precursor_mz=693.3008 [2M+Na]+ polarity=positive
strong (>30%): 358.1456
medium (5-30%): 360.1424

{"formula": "C18H25NO3S", "fragments": "358.1456 C18H25NNaO3S+", "instrument": "Bruker timsTOF Pro 2", "collision_energy": "20 eV", "ccs": "254.8"}
